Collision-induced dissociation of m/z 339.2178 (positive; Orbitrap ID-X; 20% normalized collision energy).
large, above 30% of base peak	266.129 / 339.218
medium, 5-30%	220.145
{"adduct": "[M+H]+", "formula": "C20H26N4O", "fragments": "266.129 C16H16N3O+; 220.145 C12H18N3O+", "smiles": "CCN(CC)C(=O)c1cccnc1N1CCNC(c2ccccc2)C1", "name": "N,N-DIETHYL-2-(3-PHENYLPIPERAZIN-1-YL)PYRIDINE-3-CARBOXAMIDE"}
